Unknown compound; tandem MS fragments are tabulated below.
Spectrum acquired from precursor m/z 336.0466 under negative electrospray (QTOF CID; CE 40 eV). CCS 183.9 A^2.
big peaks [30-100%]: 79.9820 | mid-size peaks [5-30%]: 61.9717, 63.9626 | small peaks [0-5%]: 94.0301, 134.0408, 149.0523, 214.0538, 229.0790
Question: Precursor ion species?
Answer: [M-H]-
Question: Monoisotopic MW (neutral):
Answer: 337.0533
Question: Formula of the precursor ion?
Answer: C14H11FN3O4S-
Question: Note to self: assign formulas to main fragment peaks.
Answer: 79.9820 H2NO2S-; 63.9626 O2S-; 61.9717 NOS-
Question: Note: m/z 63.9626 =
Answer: O2S-
Question: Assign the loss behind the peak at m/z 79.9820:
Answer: C14H9FN2O2
Question: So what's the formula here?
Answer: C14H12FN3O4S
Question: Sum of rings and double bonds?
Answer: 10
Question: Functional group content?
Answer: sulfonamide, benzene ring, furan, aryl fluoride
Question: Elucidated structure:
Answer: Cc1ccc(-c2noc(-c3cc(S(N)(=O)=O)c(C)o3)n2)cc1F
Question: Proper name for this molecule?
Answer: 5-[3-(3-fluoro-4-methylphenyl)-1,2,4-oxadiazol-5-yl]-2-methylfuran-3-sulfonamide
